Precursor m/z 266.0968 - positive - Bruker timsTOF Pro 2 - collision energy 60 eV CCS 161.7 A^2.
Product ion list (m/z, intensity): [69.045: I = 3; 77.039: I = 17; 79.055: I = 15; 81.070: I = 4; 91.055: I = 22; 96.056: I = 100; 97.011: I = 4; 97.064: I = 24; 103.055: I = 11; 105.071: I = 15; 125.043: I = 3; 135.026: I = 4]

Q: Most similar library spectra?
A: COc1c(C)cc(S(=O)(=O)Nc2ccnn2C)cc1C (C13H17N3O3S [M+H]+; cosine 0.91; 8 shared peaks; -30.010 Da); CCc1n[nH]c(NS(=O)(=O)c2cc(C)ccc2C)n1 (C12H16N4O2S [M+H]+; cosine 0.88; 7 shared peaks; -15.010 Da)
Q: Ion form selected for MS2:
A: [M+H]+
Q: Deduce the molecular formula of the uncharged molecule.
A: C12H15N3O2S
Q: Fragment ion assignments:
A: 105.071 C8H9+, 103.055 C8H7+, 96.056 C4H6N3+, 91.055 C7H7+, 77.039 C6H5+
Q: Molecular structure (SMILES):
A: Cc1ccc(S(=O)(=O)Cc2ncnn2C)cc1C
